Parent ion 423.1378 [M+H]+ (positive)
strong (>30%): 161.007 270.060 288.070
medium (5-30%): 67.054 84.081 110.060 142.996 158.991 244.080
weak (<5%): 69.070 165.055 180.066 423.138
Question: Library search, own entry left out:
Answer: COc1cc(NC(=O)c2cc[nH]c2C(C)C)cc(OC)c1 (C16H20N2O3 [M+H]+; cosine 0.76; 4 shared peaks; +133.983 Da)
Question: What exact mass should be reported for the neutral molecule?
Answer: 422.1312
Question: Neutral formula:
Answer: C20H23FN2O5S
Question: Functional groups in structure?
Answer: sulfone; methoxy; urea; benzene ring; piperidine; aryl fluoride
Question: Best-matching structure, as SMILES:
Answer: COc1cccc(NC(=O)N2CCC(S(=O)(=O)c3ccc(F)cc3)CC2)c1OC
Question: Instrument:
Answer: Orbitrap ID-X
Question: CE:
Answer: NCE 30
